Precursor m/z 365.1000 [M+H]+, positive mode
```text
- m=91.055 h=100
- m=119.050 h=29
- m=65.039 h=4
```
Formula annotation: C17H20N2O3S2. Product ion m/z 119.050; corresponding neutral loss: C9H14N2O2S2. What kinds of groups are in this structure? amide, sulfonamide, benzene ring, thiophene. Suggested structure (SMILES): C(=O)(c1cccc(C)c1)N1CCCN(S(=O)(=O)c2cccs2)CC1. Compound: 1-(3-methylbenzoyl)-4-(thiophene-2-sulfonyl)-1,4-diazepane. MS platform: Bruker timsTOF Pro 2. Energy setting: 60 eV. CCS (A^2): 178.5.
